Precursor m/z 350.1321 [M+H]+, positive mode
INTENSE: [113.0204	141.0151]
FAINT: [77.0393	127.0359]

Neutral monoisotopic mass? 349.1238
Neutral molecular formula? C17H17F2N3O3
Annotated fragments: 141.0151 C7H3F2O+, 113.0204 C6H3F2+
Does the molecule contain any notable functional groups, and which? amide; methoxy; benzene ring; pyrrolidine; aryl fluoride
Identify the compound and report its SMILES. COCc1nnc(C23CCC2CCN3C(=O)c2ccc(F)cc2F)o1
Library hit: rac-(1R,5R)-2-(2,4-difluorobenzoyl)-1-[5-(methoxymethyl)-1,3,4-oxadiazol-2-yl]-2-azabicyclo[3.2.0]heptane
Which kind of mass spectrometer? Bruker timsTOF Pro 2
Collision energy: 60 eV
CCS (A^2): 178.0
